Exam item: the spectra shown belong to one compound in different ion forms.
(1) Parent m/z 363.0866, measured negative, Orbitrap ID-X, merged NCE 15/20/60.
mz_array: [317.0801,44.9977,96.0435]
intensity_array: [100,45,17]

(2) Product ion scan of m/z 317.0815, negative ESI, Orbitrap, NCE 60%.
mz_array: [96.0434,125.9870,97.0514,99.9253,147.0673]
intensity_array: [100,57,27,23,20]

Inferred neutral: 318.0884 from 363.0866 as [M+HCOO]-, 318.0888 from 317.0815 as [M-H]-
Q: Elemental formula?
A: C15H15ClN4O2
Q: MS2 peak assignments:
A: from the [M-H]- precursor, 147.0673 C7H7N4-; 97.0514 C3H5N4-; 96.0434 C3H4N4-
Q: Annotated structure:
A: COc1ccc(-c2ccc(CNc3n[nH]c(C)n3)o2)cc1Cl
